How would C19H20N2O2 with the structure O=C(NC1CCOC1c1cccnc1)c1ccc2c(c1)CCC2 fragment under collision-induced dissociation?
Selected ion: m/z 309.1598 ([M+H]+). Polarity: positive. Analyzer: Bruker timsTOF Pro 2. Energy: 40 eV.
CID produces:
big peaks: m/z 145.0655 [C10H9O+],148.0765 [C9H10NO+]
mid-size peaks: m/z 115.0548 [C9H7+],117.0705 [C9H9+],131.0496 [C9H7O+]
small peaks: m/z 91.0545 [C7H7+],121.0650 [C8H9O+],130.0659 [C9H8N+]
